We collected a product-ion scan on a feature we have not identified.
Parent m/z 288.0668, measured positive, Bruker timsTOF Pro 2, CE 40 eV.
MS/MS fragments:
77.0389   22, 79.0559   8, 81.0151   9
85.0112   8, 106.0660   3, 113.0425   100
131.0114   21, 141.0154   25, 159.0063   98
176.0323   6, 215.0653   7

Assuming [M+H-H2O]+, subtracting the adduct gives 288.0668 + 17.0033 = 305.0701 Da for the neutral.
Taking C13H14F3NO2S from the 59 candidates at 10 ppm (+1.2 ppm error, RDBE 6).
What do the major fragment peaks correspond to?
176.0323 C7H5F3NO+, loss of C6H8S
159.0063 C7H2F3O+, loss of C6H11NS
141.0154 C7H3F2O+, loss of C6H10FNS
131.0114 C6H2F3+, loss of C7H11NOS
113.0425 C6H9S+, loss of C7H4F3NO
77.0389 C6H5+, loss of C7H8F3NOS; phenyl
Portions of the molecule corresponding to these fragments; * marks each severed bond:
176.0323 *NC(=O)c1c(F)ccc(F)c1F
159.0063 *C(=O)c1c(F)ccc(F)c1F
131.0114 *c1c(F)ccc(F)c1F
113.0425 *CC1(*)CCSCC1
The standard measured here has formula C13H14F3NO2S and structure O=C(NCC1(O)CCSCC1)c1c(F)ccc(F)c1F.
